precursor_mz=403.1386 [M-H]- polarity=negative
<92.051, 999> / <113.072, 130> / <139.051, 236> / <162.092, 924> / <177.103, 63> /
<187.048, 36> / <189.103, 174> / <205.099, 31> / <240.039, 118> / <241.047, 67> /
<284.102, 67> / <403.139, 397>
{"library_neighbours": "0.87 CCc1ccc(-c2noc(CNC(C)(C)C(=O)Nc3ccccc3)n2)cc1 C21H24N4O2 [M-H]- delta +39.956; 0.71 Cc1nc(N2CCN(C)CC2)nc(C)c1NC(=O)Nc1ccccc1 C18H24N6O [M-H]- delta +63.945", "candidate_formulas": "C20H19F3N4O2 (-0.3 ppm), C14H30ClN2O7P (-5.0 ppm), C14H24ClF3N4O4 (+5.1 ppm); 155 CHNOPSFCl formulas within 10 ppm", "formula": "C20H19F3N4O2", "precursor_ion": "C20H18F3N4O2-", "smiles": "CC(C)(NCc1nc(-c2cccc(C(F)(F)F)c2)no1)C(=O)Nc1ccccc1", "instrument": "Bruker timsTOF Pro 2", "collision_energy": "20 eV", "ccs": "199.4"}
